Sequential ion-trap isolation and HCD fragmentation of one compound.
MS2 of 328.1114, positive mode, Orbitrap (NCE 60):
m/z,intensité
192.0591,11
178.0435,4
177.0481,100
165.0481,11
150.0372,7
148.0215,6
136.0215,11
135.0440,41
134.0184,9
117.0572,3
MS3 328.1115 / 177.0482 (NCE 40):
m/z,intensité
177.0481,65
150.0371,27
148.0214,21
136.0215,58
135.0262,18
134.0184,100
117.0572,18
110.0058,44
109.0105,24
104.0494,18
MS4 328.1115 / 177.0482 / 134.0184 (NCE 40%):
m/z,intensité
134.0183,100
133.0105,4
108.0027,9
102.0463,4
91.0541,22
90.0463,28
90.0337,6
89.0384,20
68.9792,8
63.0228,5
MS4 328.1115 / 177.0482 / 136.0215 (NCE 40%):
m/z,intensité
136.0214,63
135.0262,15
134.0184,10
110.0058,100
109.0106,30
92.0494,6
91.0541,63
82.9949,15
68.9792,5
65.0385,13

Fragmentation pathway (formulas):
C17H18N3O2S+, minus C8H9NO2 gives C9H9N2S+, minus CH3N2 gives C8H6S+
C17H18N3O2S+, minus C8H9NO2 gives C9H9N2S+, minus C2H3N gives C7H6NS+
Question: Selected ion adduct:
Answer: [M+H]+
Question: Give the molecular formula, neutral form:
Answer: C17H17N3O2S
Question: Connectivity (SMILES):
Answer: COc1ccccc1C(=O)NCc1cc(-c2cccs2)nn1C
